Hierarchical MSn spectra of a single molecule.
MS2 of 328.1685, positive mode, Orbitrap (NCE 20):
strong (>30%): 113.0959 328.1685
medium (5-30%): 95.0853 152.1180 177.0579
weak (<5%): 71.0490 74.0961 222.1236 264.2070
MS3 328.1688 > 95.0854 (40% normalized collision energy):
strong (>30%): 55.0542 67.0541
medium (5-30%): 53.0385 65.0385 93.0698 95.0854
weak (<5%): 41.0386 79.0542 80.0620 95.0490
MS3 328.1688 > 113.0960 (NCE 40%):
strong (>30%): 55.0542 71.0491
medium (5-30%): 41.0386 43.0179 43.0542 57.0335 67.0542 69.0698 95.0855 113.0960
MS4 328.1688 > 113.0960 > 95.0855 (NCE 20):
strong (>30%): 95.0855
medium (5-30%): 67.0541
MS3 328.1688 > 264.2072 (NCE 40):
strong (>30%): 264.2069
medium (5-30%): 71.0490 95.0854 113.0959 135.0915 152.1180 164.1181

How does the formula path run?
C15H26N3O3S+ -(C8H15N3O3S)-> C7H11+
C15H26N3O3S+ -(C8H13N3O2S)-> C7H13O+ -(H2O)-> C7H11+
Q: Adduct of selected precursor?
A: [M+H]+
Q: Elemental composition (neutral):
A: C15H25N3O3S
Q: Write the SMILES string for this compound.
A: O=S(=O)(CCC1CCCOC1)N1CCCC(c2ccn[nH]2)C1
